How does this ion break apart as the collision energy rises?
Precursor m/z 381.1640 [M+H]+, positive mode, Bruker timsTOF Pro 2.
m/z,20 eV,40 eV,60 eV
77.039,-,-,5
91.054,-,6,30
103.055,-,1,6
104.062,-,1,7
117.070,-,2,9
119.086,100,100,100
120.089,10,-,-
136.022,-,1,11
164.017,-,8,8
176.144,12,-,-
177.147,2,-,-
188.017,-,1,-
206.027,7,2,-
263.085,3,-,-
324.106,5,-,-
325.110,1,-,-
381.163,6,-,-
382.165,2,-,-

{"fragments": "176.144 C12H18N+; 136.022 C7H6NS+; 119.086 C9H11+; 91.054 C7H7+", "formula": "C22H24N2O2S", "smiles": "Cc1ccc(CN(C(=O)CC2Sc3ccccc3NC2=O)C2CC2)cc1C"}
